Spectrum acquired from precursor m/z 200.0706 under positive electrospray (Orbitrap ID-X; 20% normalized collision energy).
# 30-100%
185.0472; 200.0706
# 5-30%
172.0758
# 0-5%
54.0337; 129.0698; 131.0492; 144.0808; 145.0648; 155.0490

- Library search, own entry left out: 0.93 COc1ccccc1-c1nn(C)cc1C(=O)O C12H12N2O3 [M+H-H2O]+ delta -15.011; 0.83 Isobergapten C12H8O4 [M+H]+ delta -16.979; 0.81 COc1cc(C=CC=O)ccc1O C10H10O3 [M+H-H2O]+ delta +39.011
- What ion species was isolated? [M+H-H2O]+
- Formula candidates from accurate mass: C12H11NO3 (0.0 ppm), C7H12ClN5O (+3.9 ppm), C6H12N5O2P (+4.7 ppm); 5 CHNOPSFCl formulas within 5 ppm
- From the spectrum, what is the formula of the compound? C12H11NO3
- Note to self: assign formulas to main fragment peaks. 185.0472 C11H7NO2+; 172.0758 C11H10NO+; 144.0808 C10H10N+
- Translate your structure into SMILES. COc1ccccc1-c1c[nH]cc1C(=O)O
